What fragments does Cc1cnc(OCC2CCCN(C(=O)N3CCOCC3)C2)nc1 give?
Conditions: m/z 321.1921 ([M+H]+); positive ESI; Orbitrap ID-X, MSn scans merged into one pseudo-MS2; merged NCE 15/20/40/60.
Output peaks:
42.0338; 14 / 70.0286; 53 / 114.0547; 70 / 124.0755; 4 / 211.1441; 100
